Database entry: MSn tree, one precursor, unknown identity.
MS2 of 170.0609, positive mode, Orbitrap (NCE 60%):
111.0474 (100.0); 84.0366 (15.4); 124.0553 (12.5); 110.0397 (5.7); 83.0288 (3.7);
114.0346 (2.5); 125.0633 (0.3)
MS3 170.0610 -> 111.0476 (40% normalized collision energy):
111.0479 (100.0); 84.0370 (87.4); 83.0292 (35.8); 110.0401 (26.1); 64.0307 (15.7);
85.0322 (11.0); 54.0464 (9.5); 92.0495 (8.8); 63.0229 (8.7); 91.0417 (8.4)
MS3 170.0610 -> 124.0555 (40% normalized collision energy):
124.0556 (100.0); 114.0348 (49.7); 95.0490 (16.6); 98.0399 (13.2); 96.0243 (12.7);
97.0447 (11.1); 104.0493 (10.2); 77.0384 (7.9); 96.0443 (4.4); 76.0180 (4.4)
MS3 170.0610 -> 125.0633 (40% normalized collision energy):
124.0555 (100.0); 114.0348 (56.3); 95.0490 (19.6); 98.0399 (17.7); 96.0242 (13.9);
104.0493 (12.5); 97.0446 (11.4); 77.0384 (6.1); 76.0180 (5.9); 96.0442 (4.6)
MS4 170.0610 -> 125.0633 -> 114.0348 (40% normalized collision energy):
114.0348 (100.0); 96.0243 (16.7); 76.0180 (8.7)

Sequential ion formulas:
C8H9FNO2+ -(C2H3O2)-> C6H6FN+
C8H9FNO2+ -(CH2O2)-> C7H7FN+
C8H9FNO2+ -(CHO2)-> C7H8FN+
Q: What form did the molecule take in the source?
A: [M+H]+
Q: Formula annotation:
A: C8H8FNO2
Q: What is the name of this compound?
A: 3-(5-fluoropyridin-3-yl)propanoic acid
Q: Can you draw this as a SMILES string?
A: O=C(O)CCc1cncc(F)c1
